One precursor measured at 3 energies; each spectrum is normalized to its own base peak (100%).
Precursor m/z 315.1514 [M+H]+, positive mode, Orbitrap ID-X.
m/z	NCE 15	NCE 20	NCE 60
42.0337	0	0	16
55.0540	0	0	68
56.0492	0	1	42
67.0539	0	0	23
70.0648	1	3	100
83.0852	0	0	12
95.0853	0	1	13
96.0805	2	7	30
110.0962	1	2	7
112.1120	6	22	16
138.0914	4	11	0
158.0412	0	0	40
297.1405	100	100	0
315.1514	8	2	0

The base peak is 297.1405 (C15H19F2N2O2+) when the collision energy is low and 70.0648 (C4H8N+) when it is high.
Which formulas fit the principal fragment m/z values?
297.1405 C15H19F2N2O2+, 158.0412 C7H6F2NO+, 138.0914 C8H12NO+, 112.1120 C7H14N+, 96.0805 C6H10N+, 95.0853 C7H11+, 83.0852 C6H11+, 70.0648 C4H8N+
Proposed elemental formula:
C15H20F2N2O3
Write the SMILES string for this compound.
CCC1(O)CCN(C(=O)Nc2cc(F)c(F)cc2OC)CC1
